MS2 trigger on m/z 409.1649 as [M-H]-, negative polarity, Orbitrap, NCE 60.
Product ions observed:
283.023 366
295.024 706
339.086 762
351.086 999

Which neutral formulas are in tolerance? C19H35ClO3S2 (+1.4 ppm), C13H19F5N10 (+1.8 ppm), C24H26O6 (-1.9 ppm); 70 CHNOPSFCl formulas within 5 ppm. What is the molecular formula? C24H26O6. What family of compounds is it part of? Organoheterocyclic compounds > Benzopyrans. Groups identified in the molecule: phenol; methoxy; benzene ring; prenyl. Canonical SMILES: COc1c(O)cc2oc3cc4c(c(O)c3c(=O)c2c1CC=C(C)C)CCC(C)(C)O4. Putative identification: 3-isomangostin.
